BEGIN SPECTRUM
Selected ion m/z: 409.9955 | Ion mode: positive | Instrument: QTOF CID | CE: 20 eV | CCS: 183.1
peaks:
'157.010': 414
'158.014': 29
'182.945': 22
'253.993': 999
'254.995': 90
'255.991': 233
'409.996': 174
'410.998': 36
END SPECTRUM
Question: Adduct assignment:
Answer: [M+H]+
Question: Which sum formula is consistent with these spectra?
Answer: C16H10BrF2N3O3
Question: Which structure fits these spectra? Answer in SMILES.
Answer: O=C(NCc1noc(-c2cccc(Br)c2)n1)c1c(O)cc(F)cc1F
Question: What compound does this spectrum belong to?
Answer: N-{[5-(3-bromophenyl)-1,2,4-oxadiazol-3-yl]methyl}-2,4-difluoro-6-hydroxybenzamide
